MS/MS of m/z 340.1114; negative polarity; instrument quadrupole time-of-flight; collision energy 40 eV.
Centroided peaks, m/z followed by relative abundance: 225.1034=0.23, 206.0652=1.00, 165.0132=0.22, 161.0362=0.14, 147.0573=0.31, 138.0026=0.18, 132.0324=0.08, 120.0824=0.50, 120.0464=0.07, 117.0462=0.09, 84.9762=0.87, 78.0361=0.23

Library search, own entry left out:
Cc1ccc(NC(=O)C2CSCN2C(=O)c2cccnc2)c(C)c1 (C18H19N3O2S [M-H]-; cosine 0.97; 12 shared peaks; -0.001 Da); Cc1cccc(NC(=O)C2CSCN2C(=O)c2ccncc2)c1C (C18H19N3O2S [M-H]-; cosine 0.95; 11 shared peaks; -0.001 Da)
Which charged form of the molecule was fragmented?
[M-H]-
Neutral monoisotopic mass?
341.1198
What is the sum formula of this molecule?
C18H19N3O2S
Predicted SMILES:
Cc1ccc(NC(=O)C2CSCN2C(=O)c2cccnc2)cc1C
